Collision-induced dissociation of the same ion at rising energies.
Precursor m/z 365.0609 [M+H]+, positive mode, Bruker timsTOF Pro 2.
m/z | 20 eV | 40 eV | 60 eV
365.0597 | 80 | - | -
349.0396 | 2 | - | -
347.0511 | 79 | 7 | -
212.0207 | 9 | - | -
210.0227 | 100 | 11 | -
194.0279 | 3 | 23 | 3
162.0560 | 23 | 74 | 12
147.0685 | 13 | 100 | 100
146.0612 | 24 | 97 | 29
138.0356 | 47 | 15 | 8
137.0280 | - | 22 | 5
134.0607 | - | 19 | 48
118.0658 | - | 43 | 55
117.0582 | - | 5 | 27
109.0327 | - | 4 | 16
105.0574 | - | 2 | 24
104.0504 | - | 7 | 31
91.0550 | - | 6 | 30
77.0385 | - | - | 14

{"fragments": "347.0511 C16H12FN2O4S+, 138.0356 C7H5FNO+, 105.0574 C7H7N+, 77.0385 C6H5+", "formula": "C16H13FN2O5S", "smiles": "O=C1CCc2cc(S(=O)(=O)Nc3cc(C(=O)O)ccc3F)ccc2N1", "name": "4-fluoro-3-(2-oxo-1,2,3,4-tetrahydroquinoline-6-sulfonamido)benzoic acid"}
